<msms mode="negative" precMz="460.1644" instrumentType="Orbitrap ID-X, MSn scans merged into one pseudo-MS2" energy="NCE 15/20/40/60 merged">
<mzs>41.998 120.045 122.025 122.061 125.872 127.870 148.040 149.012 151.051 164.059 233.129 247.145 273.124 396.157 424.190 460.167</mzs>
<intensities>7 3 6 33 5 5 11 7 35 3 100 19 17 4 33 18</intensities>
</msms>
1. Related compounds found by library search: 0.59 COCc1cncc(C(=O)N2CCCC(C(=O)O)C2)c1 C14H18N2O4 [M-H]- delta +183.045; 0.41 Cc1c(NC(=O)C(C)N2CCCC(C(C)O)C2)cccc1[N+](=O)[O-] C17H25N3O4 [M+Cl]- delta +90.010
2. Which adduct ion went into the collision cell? [M+Cl]-
3. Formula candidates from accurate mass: C23H27N3O5 (-0.2 ppm), C15H31N5O7S (+1.4 ppm), C18H28ClN7O3 (+1.8 ppm), C24H28FN3OS (+3.0 ppm), C23H30ClF2NO2 (+4.0 ppm); 59 CHNOPSFCl formulas within 5 ppm
4. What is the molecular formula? C23H27N3O5
5. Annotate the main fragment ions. 424.190 C23H26N3O5-, 273.124 C15H17N2O3-, 247.145 C14H19N2O2-, 233.129 C13H17N2O2-, 151.051 C7H7N2O2-, 148.040 C8H6NO2-, 122.061 C7H8NO-, 41.998 CNO-
6. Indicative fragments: 41.998 = cyanate
7. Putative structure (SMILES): O=C(Cn1c2c(c(=O)n(C3CCCCC3)c1=O)CCC2)Nc1ccc2c(c1)OCCO2
